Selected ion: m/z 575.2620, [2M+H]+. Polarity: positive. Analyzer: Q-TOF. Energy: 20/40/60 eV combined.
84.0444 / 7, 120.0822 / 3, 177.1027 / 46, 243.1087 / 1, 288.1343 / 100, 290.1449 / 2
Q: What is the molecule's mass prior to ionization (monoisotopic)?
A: 287.1270
Q: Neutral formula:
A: C15H17N3O3
Q: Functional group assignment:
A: amide; lactam; benzene ring
Q: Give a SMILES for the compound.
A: CN1CCc2ccc(NC(=O)C3CCC(=O)N3)cc2C1=O
